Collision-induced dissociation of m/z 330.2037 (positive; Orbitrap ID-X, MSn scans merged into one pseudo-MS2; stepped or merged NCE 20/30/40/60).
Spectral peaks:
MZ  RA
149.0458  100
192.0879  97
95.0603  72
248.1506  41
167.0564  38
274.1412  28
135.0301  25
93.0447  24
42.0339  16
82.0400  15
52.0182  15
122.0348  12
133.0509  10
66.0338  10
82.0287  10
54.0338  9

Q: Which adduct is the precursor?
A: [M+H]+
Q: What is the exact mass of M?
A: 329.1964
Q: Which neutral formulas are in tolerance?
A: C16H23N7O (0.0 ppm), C11H23F4N7 (+4.0 ppm), C15H27N3O5 (+4.1 ppm); 11 CHNOPSFCl formulas within 5 ppm
Q: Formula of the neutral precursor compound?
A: C16H23N7O
Q: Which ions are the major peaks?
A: 192.0879 C8H10N5O+, 149.0458 C6H5N4O+, 95.0603 C5H7N2+
Q: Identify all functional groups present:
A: methoxy, pyrazole, pyrimidine
Q: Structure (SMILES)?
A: COc1nc(N(C)Cc2cnn(C)c2)nc2c1cnn2C(C)(C)C
